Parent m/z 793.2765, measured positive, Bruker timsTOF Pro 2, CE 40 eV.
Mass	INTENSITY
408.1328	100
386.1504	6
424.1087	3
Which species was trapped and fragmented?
[2M+Na]+
Neutral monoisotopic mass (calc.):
385.1426
From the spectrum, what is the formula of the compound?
C23H19N3O3
